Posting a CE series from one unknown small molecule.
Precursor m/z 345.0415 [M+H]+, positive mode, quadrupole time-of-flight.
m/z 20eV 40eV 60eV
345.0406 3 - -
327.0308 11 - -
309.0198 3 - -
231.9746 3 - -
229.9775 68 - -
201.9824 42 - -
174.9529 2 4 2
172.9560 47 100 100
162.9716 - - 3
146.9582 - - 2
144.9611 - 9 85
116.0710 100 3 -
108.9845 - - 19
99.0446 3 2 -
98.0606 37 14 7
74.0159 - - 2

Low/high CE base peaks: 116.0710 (C5H10NO2+) / 172.9560 (C7H3Cl2O+).
FRAGMENTS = 327.0308 C14H13Cl2N2O3+, 229.9775 C9H6Cl2NO2+, 201.9824 C8H6Cl2NO+, 172.9560 C7H3Cl2O+, 144.9611 C6H3Cl2+, 116.0710 C5H10NO2+, 108.9845 C6H2Cl+, 98.0606 C5H8NO+
FORMULA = C14H14Cl2N2O4
SMILES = C1C(NC(=O)CNC(=O)c2ccc(Cl)c(Cl)c2)CC1C(=O)O
